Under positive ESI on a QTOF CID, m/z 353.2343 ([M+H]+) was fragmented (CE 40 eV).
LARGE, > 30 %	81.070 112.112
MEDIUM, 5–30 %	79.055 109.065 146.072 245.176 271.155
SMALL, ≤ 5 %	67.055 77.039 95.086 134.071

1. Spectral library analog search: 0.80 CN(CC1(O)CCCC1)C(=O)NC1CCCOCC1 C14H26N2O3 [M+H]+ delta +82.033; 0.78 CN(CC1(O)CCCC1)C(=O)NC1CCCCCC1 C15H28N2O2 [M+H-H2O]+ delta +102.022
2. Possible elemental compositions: C18H37FOS2 (+0.1 ppm), C21H28N4O (+2.0 ppm), C19H33N2O2P (-2.7 ppm), C11H26F2N10O (+3.2 ppm), C16H28F4N4 (+5.7 ppm); 26 CHNOPSFCl formulas within 10 ppm
3. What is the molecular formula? C21H28N4O
4. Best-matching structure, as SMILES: C1CC1C1CC1C(=O)N1CCC(CCN(C)c2ccc(C#N)nc2)CC1
